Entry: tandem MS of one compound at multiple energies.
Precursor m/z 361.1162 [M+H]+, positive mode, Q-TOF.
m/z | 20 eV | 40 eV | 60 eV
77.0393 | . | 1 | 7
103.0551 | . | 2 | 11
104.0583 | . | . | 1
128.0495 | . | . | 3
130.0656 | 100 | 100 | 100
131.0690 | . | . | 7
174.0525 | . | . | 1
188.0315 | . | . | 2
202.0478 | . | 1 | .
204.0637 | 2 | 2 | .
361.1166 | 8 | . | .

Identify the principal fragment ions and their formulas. 130.0656 C9H8N+. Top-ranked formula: C19H15F3N2O2. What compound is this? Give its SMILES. c1(C(F)(F)F)ccc2c(c1)N(C(=O)Cc1c[nH]c3ccccc13)CCO2.
